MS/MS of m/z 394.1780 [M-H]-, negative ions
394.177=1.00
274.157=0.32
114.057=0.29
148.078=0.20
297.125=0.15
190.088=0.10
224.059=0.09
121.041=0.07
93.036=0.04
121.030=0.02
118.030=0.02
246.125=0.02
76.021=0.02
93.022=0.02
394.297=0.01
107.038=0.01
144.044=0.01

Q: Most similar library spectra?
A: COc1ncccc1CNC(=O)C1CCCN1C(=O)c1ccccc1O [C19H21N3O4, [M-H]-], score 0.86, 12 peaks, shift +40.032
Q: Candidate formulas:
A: C13H27FN7O4P (+1.7 ppm), C22H25N3O4 (+1.9 ppm), C19H27ClFN5O (-9.0 ppm), C19H35Cl2NOS (+9.2 ppm); 84 CHNOPSFCl formulas within 10 ppm
Q: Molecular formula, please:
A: C22H25N3O4
Q: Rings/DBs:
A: 12
Q: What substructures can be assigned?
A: amide, phenol, benzene ring, pyridine, pyrrolidine
Q: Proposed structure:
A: O=C(NCc1ccc(OCC2CC2)nc1)C1CCCN1C(=O)c1ccccc1O
Q: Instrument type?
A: Bruker timsTOF Pro 2
Q: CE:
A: stepped 20/40/60 eV
Q: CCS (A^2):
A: 203.0
